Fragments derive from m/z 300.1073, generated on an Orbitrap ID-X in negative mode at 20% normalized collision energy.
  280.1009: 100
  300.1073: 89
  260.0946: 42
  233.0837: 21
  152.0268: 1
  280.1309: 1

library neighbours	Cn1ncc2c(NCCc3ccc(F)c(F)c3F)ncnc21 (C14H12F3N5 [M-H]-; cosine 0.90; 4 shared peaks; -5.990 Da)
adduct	[M-H]-
candidate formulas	C12H22F3NS2 (0.0 ppm), C12H14F3N5O (-1.6 ppm), C8H20ClN5O5 (-2.4 ppm), C7H20FN7OS2 (-3.0 ppm), C7H17F2N7O2S (+4.4 ppm); 16 CHNOPSFCl formulas within 5 ppm
formula	C12H14F3N5O
precursor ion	C12H13F3N5O-
fragments	280.1009 C12H12F2N5O-; 260.0946 C12H11FN5O-
smiles	Cc1[nH]nc(C(F)(F)F)c1C(=O)Nc1cnn(C(C)C)c1
